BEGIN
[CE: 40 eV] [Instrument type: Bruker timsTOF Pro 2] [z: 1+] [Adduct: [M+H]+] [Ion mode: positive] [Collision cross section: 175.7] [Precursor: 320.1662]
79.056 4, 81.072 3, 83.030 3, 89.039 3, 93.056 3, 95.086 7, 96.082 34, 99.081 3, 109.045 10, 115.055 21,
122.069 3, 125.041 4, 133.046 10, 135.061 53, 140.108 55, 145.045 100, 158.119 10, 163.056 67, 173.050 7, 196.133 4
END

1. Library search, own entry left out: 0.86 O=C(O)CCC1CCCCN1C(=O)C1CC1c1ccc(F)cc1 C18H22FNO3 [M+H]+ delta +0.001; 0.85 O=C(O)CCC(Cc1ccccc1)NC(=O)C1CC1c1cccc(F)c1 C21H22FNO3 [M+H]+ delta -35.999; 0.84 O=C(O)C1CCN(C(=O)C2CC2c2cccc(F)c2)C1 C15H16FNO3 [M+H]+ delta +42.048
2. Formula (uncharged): C18H22FNO3
3. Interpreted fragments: 163.056 C10H8FO+, 145.045 C10H6F+, 140.108 C8H14NO+, 135.061 C9H8F+, 96.082 C6H10N+
4. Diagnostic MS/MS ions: 109.045 = fluorobenzyl
5. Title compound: 3-{1-[2-(3-fluorophenyl)cyclopropanecarbonyl]piperidin-3-yl}propanoic acid
6. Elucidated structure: O=C(O)CCC1CCCN(C(=O)C2CC2c2cccc(F)c2)C1
